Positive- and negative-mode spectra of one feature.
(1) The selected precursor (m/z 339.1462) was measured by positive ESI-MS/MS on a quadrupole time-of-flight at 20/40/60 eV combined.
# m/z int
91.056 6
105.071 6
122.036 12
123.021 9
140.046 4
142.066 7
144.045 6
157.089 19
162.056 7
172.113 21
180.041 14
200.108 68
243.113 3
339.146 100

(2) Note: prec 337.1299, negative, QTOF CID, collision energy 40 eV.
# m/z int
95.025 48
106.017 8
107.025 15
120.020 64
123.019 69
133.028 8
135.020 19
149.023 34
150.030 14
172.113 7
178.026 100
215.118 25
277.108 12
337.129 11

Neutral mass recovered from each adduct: 338.1389 from 339.1462 as [M+H]+, 338.1372 from 337.1299 as [M-H]-.
{"formula": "C18H18N4O3", "fragments": "from the [M-H]- precursor, 215.118 C13H15N2O-; 123.019 C5H3N2O2-; 120.020 C5H2N3O-; 107.025 C5H3N2O-; 95.025 C4H3N2O-", "name": "N-[3-(4-tert-butylphenyl)-1,2-oxazol-5-yl]-6-oxo-1,6-dihydropyridazine-3-carboxamide", "smiles": "CC(C)(C)c1ccc(-c2cc(NC(=O)c3ccc(=O)[nH]n3)on2)cc1"}
